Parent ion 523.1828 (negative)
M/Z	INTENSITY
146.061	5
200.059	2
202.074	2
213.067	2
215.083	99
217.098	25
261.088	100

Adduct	[2M-H]-
Neutral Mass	262.0954
Formula	C13H14N2O4
Smiles	CN(CC(=O)O)C(=O)c1ccc2c(c1)CCC(=O)N2
Name	2-[N-methyl-1-(2-oxo-1,2,3,4-tetrahydroquinolin-6-yl)formamido]acetic acid
Instrument	Bruker timsTOF Pro 2
Collision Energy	40 eV
Ccs	210.2
